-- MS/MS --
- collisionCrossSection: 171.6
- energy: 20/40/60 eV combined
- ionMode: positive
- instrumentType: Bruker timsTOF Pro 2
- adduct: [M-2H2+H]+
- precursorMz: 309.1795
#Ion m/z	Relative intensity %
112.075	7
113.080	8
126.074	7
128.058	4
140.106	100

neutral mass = 312.2049
candidate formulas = C11H29ClN6O2 (-1.7 ppm), C16H28N2O4 (-4.4 ppm), C17H26F2N2O (+7.1 ppm), C11H28N4O6 (+8.5 ppm); 17 CHNOPSFCl formulas within 10 ppm
formula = C16H28N2O4
fragments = 140.106 C8H14NO+, 112.075 C6H10NO+
smiles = C1CC(C(=O)N2CCCC(OCCO)C2)(N2CCOCC2)C1
name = 2-({1-[1-(morpholin-4-yl)cyclobutanecarbonyl]piperidin-3-yl}oxy)ethan-1-ol
